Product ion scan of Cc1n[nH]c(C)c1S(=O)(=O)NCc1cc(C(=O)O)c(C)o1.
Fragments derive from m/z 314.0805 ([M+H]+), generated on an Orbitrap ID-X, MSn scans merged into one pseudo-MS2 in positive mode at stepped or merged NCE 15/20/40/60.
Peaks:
> 41.0386 8
> 42.0338 28
> 65.0385 7 = C5H5+
> 95.0603 7 = C5H7N2+
> 96.0682 21 = C5H8N2+
> 111.0553 7
> 121.0283 30 = C7H5O2+
> 123.0665 8
> 139.0390 15 = C7H7O3+
> 159.0223 100 = C5H7N2O2S+
> 188.0489 58 = C6H10N3O2S+
> 314.0810 14 = C12H16N3O5S+
